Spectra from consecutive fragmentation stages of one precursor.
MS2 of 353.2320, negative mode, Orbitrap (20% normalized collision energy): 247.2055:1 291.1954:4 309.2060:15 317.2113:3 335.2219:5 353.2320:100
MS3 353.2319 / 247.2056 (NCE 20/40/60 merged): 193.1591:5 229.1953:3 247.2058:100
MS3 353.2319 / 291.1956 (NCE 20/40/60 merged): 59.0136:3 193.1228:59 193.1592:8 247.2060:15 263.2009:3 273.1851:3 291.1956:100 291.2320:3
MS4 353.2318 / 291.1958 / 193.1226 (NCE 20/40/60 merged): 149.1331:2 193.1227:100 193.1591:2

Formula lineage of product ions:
C20H33O5-, minus C3H6O4 gives C17H27O-
C20H33O5-, minus C2H6O2 gives C18H27O3-, minus C6H10O gives C12H17O2-
How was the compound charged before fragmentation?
[M-H]-
Which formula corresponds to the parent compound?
C20H34O5
Proposed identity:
(Z)-7-[(1R,3R,5S)-3,5-dihydroxy-2-[(E,3S)-3-hydroxyoct-1-enyl]cyclopentyl]hept-5-enoic acid
Elucidated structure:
CCCCCC(O)C=CC1C(O)CC(O)C1CC=CCCCC(=O)O
